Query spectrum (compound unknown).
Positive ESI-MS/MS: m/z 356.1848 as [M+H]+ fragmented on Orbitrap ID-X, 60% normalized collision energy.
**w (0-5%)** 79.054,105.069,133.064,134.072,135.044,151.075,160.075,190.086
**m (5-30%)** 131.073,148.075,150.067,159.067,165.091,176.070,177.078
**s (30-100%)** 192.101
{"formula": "C21H25NO4", "name": "Rotundine", "smiles": "COc1c(OC)ccc2c1CN1CCc3cc(OC)c(OC)cc3C1C2"}
